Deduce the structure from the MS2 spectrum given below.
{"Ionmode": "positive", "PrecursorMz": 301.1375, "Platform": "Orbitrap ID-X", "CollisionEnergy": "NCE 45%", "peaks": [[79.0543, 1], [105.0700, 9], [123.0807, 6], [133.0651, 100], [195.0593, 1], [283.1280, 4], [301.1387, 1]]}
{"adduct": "[M+H]+", "formula": "C17H20N2OS", "smiles": "Cc1cc(C)cc(C(=O)Nc2nc3c(s2)CC(C)CC3)c1"}
